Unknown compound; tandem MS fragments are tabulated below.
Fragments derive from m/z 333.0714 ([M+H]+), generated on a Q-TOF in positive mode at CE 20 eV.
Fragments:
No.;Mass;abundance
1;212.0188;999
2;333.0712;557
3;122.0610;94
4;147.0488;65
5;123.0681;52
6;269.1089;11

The [M+H]+ assignment implies a neutral mass of 333.0714 - 1.0073 = 332.0641 Da.
Accurate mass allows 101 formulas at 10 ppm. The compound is C16H13FN2O3S (+3.1 ppm, 11 rings plus double bonds).
Product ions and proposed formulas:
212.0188 C9H7FNO2S+, loss of C7H7NO
123.0681 C7H9NO+, loss of C9H5FNO2S
Rough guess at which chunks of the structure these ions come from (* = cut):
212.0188 *S(=O)(=O)c1ccc(F)c2ncccc12
123.0681 *Nc1c(C)cccc1O
This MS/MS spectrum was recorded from c1cnc2c(F)ccc(S(=O)(=O)Nc3c(C)cccc3O)c2c1, which has the formula C16H13FN2O3S.
